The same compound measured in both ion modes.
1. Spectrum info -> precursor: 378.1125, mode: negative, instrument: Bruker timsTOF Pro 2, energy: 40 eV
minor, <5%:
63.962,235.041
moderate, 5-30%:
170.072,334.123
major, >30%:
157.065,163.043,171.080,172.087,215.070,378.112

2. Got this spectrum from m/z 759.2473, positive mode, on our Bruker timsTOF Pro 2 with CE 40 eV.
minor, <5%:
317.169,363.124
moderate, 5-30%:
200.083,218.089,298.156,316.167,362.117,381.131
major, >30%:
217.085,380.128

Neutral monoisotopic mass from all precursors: 379.1198 from 378.1125 as [M-H]-, 379.1200 from 759.2473 as [2M+H]+.
Formula: C17H21N3O5S
Fragments: from the [2M+H]+ precursor, 200.083 C11H10N3O+
Smiles: Cn1cc(C(=O)O)c(-c2ccc(NS(=O)(=O)CC3CCCCO3)cc2)n1
